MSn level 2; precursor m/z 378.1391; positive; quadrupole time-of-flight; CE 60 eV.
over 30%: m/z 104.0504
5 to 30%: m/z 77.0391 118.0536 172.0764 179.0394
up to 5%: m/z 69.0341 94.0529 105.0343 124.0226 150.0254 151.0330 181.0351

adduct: [M+H]+
diagnostic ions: 77.0391 = phenyl
formula: C20H19N5OS
smiles: c1cc(-c2nnc(SCc3nc(-c4ccccc4)oc3C)n2CC)ccn1
name: 4-(4-ethyl-5-{[(5-methyl-2-phenyl-1,3-oxazol-4-yl)methyl]sulfanyl}-4H-1,2,4-triazol-3-yl)pyridine
